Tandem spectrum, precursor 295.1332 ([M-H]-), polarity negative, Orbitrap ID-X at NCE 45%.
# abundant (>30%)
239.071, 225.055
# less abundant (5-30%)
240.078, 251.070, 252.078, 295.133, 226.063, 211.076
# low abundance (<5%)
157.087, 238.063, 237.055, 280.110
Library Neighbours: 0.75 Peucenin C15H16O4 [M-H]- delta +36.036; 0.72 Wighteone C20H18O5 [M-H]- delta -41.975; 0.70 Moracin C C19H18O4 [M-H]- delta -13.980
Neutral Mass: 296.1412
Formula: C19H20O3
Fragments: 240.078 C15H12O3-; 239.071 C15H11O3-; 226.063 C14H10O3-; 225.055 C14H9O3-; 211.076 C14H11O2-
Smiles: c1c(C)cc2oc3cc(O)c(CC=C(C)C)c(C)c3c2c1O
